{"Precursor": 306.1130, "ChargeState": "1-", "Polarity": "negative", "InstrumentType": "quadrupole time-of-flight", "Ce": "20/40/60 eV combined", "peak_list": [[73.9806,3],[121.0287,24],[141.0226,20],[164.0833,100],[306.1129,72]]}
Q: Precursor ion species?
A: [M-H]-
Q: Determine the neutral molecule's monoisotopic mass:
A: 307.1200
Q: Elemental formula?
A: C14H18ClN5O
Q: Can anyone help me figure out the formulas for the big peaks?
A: 164.0833 C8H10N3O-; 141.0226 C6H6ClN2-
Q: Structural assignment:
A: CCCCc1cc(NC(=O)c2[nH]nc(C3CC3)c2Cl)[nH]n1
